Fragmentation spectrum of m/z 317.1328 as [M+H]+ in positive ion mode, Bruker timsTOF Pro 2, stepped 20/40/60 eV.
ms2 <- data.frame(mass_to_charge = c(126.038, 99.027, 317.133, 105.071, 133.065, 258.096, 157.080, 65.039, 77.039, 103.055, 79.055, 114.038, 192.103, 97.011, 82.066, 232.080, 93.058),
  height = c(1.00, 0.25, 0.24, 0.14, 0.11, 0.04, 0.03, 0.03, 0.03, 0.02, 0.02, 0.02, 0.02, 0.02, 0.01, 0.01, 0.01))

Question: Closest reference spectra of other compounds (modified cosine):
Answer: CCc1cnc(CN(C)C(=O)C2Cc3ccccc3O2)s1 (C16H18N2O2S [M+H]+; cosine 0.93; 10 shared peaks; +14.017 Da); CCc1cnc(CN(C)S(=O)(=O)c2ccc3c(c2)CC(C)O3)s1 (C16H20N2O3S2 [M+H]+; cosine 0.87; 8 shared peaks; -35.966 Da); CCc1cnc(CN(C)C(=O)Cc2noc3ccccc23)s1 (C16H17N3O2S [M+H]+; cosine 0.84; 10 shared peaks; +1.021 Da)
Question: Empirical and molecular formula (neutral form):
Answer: C17H20N2O2S
Question: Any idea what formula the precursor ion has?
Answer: C17H21N2O2S+
Question: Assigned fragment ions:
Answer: 133.065 C9H9O+; 126.038 C6H8NS+; 105.071 C8H9+
Question: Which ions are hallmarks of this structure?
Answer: 77.039 = phenyl
Question: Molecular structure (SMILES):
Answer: CCc1cnc(CN(C)C(=O)C2CCc3ccccc3O2)s1
Question: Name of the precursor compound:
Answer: N-[(5-ethyl-1,3-thiazol-2-yl)methyl]-N-methyl-3,4-dihydro-2H-1-benzopyran-2-carboxamide
